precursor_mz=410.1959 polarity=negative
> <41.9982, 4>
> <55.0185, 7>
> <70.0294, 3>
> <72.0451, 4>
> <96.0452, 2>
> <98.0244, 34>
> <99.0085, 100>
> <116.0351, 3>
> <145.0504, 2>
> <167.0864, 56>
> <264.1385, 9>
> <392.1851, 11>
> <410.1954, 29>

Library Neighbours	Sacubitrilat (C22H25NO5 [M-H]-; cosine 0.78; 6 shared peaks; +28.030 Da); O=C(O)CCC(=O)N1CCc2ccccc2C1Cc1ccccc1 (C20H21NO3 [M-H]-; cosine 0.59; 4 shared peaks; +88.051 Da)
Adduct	[M-H]-
Formula	C24H29NO5
Fragments	167.0864 C13H11-, 99.0085 C4H3O3-, 98.0244 C4H4NO2-
Name	Sacubitril
Smiles	CCOC(=O)C(C)CC(Cc1ccc(-c2ccccc2)cc1)NC(=O)CCC(=O)O
Instrument	Orbitrap ID-X
Collision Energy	NCE 20/30/60 merged
